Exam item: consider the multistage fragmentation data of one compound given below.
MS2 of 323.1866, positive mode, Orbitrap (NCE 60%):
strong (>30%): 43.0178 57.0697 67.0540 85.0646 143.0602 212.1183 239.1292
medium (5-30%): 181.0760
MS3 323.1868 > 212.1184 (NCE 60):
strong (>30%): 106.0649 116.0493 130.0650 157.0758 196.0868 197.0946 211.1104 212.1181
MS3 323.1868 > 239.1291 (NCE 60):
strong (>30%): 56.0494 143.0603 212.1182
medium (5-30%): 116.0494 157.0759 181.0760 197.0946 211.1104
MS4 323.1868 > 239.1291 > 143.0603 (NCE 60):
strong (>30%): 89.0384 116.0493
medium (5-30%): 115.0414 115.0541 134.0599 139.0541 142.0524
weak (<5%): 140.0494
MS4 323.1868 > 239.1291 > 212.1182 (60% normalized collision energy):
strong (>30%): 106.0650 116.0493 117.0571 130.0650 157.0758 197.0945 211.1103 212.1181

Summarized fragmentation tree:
C19H23N4O+ -(C6H9NO)-> C13H14N3+
C19H23N4O+ -(C5H8O)-> C14H15N4+ -(CHN)-> C13H14N3+
- Adduct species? [M+H]+
- Which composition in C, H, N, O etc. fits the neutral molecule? C19H22N4O
- Inferred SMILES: Cc1nc2c(-c3ccccc3)cnn2c(NCC2CCCO2)c1C
